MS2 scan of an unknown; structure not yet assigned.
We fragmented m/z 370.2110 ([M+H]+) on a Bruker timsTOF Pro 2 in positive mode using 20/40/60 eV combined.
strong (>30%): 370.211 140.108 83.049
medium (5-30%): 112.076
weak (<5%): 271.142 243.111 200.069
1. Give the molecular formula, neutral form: C19H26F3N3O
2. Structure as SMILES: CC1CC1C(=O)NCCCN1CCN(c2cccc(C(F)(F)F)c2)CC1
3. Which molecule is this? 2-methyl-N-(3-{4-[3-(trifluoromethyl)phenyl]piperazin-1-yl}propyl)cyclopropane-1-carboxamide
